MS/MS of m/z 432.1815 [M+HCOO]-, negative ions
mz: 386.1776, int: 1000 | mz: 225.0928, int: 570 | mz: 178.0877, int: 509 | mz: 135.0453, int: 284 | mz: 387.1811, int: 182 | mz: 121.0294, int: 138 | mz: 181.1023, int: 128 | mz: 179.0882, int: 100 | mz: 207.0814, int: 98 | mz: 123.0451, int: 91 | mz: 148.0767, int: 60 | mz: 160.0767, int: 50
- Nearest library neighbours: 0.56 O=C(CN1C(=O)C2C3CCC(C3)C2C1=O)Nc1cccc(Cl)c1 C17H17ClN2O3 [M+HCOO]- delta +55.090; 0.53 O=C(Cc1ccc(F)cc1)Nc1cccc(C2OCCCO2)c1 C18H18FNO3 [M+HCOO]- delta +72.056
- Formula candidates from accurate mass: C25H25NO3 (-0.4 ppm), C10H23F6N7O2 (+4.0 ppm), C14H33N3O5S2 (-7.4 ppm), C21H29N3S2 (+7.8 ppm); 78 CHNOPSFCl formulas within 10 ppm
- What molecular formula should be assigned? C25H25NO3
- Annotate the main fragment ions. 386.1776 C25H24NO3-, 181.1023 C14H13-, 178.0877 C10H12NO2-, 135.0453 C8H7O2-, 121.0294 C7H5O2-
- Detected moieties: amide, phenol, benzene ring, morpholine
- Structure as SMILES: O=C(CC(c1ccccc1)c1ccccc1)N1CCOC(c2cccc(O)c2)C1
- Instrument: Bruker timsTOF Pro 2
- Which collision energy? 40 eV
- CCS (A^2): 201.9
